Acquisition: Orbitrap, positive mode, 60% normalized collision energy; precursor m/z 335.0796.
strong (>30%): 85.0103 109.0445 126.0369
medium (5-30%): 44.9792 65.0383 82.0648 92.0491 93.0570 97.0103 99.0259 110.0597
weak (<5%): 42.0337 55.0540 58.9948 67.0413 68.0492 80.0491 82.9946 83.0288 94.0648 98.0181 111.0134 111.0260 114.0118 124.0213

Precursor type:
[M+H]+
exact_mass_neutral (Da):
334.0722
Which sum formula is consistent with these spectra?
C15H15FN4S2
MS2 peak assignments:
126.0369 C6H8NS+, 109.0445 C7H6F+, 99.0259 C5H7S+, 97.0103 C5H5S+, 85.0103 C4H5S+
Suggested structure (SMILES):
Cc1ccsc1CNn1cnnc1SCc1ccccc1F
Name:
3-[(2-fluorobenzyl)sulfanyl]-N-[(3-methylthiophen-2-yl)methyl]-4H-1,2,4-triazol-4-amine
